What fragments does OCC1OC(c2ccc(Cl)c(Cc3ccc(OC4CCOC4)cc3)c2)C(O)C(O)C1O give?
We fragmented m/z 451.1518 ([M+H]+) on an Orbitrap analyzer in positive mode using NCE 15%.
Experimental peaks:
strong (>30%): 71.049 [C4H7O+] 264.079 [C17H12O3+]
medium (5-30%): 355.110 [C21H20ClO3+] 191.026 [C11H8ClO+] 177.091 [C11H13O2+]
